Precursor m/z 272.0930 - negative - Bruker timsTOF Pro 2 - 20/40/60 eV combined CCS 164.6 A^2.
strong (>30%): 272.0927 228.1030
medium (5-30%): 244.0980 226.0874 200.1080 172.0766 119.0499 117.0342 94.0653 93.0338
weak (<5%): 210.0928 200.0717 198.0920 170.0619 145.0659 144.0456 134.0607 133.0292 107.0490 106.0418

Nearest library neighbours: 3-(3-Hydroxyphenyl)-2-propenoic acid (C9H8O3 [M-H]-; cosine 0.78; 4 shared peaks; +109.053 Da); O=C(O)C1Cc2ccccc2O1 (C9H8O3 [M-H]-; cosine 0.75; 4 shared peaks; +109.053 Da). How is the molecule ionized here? [M-H]-. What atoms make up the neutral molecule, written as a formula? C15H15NO4. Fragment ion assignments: 244.0980 C14H14NO3-; 228.1030 C14H14NO2-; 200.1080 C13H14NO-. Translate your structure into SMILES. C1CCC(C(=O)O)N(C(=O)c2coc3ccccc23)C1.
